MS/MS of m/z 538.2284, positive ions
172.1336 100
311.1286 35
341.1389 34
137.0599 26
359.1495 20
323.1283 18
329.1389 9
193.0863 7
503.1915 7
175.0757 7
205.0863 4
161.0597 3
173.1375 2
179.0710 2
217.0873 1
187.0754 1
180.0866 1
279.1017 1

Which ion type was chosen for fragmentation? [M+NH4]+. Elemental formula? C26H32O11. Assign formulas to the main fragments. 341.1389 C20H21O5+; 311.1286 C19H19O4+; 137.0599 C8H9O2+. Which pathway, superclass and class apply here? Shikimates and Phenylpropanoids > Lignans. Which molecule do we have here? Dehydrodiconiferyl alcohol 4-O-beta-D-glucopyranoside. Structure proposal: COc1cc(C2Oc3c(OC)cc(C=CCO)cc3C2CO)ccc1OC1OC(CO)C(O)C(O)C1O. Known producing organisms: Pedicularis torta, Pedicularis longiflora. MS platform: Orbitrap ID-X. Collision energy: 15% (normalized).
